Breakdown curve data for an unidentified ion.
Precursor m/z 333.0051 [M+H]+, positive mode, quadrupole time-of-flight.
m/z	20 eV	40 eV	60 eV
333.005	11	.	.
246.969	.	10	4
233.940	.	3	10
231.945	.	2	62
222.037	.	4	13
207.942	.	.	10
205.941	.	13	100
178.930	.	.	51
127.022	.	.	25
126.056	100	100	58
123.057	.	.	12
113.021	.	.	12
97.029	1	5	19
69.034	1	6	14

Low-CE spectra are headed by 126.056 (C6H8NO2+); high-CE spectra are headed by 205.941 (C6H3BrF2N+).
Fragments: 246.969 C8H6BrF2N2+; 222.037 C11H6F2NO2+; 205.941 C6H3BrF2N+; 127.022 C6H3F2N+; 126.056 C6H8NO2+; 113.021 C6H3F2+; 97.029 C5H5O2+; 69.034 C4H5O+
Formula: C12H11BrF2N2O2
Name: N1-(5-bromo-2,4-difluorophenyl)-N'1-methylcyclopropane-1,1-dicarboxamide
Smiles: CNC(=O)C1(C(=O)Nc2cc(Br)c(F)cc2F)CC1
